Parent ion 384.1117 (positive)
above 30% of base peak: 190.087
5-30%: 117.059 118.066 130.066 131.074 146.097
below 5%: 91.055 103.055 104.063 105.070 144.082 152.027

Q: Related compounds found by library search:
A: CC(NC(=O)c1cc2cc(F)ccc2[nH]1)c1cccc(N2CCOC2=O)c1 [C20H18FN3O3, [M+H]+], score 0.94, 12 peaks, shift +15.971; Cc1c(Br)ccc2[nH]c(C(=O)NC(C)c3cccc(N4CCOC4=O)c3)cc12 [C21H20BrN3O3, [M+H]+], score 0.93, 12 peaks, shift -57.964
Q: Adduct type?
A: [M+H]+
Q: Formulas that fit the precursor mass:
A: C15H21ClF3N3OS (-0.4 ppm), C20H18ClN3O3 (+2.0 ppm), C18H23ClNO4P (-2.3 ppm), C12H15FN9O3P (+6.5 ppm); 139 CHNOPSFCl formulas within 10 ppm
Q: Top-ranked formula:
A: C20H18ClN3O3
Q: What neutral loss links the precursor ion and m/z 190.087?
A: C9H7ClN2O
Q: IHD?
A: 13
Q: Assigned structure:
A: CC(NC(=O)c1cc2cc(Cl)ccc2[nH]1)c1cccc(N2CCOC2=O)c1
Q: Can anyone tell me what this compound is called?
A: 5-chloro-N-{1-[3-(2-oxo-1,3-oxazolidin-3-yl)phenyl]ethyl}-1H-indole-2-carboxamide
Q: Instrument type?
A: Bruker timsTOF Pro 2
Q: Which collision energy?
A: stepped 20/40/60 eV
Q: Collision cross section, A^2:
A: 191.3
